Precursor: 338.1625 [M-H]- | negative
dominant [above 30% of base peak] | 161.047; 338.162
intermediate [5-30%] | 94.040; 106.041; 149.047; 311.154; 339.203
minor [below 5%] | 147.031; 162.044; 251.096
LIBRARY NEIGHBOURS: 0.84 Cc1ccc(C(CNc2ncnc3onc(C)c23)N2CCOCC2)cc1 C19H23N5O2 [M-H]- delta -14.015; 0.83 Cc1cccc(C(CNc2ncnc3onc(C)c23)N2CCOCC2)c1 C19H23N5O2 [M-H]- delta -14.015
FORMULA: C18H21N5O2
NEUTRAL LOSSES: CHN (hydrogen cyanide) to 311.154
SMILES: Cc1noc2ncnc(NCC(c3ccccc3)N3CCOCC3)c12
INSTRUMENT: Bruker timsTOF Pro 2
COLLISION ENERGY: stepped 20/40/60 eV
CCS: 190.3
